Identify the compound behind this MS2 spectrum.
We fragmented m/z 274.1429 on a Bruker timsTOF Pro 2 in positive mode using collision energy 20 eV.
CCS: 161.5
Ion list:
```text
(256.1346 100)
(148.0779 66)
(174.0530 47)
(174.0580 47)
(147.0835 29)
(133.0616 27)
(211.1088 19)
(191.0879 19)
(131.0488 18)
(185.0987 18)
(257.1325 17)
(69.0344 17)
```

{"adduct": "[M+H]+", "neutral_mass": "273.1365", "precursor_ion": "C16H20NO3+", "fragments": "256.1346 C16H18NO2+, 148.0779 C9H10NO+, 131.0488 C9H7O+, 69.0344 C4H5O+", "neutral_losses": "H2O (water) to 256.1346", "formula": "C16H19NO3", "rdbe": "8", "groups": "carboxylic acid, amide, benzene ring", "smiles": "O=C(O)c1cccc(CCNC(=O)C2CC2C2CC2)c1"}
